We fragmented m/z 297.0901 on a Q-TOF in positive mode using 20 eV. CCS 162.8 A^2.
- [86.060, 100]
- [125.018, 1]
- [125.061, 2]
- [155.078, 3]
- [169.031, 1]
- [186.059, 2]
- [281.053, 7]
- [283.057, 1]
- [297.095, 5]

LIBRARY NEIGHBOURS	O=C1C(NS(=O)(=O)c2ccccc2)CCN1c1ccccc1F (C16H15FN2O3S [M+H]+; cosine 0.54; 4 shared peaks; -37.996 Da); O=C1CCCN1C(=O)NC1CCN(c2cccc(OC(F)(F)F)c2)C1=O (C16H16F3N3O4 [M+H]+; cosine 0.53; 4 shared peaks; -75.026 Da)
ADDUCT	[M+H-NH3]+
FORMULA	C13H19N3O4S
PRECURSOR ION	C13H17N2O4S+
GROUPS	amide; sulfone; urea; benzene ring
SMILES	NC(=O)CCCNC(=O)NCCS(=O)(=O)c1ccccc1
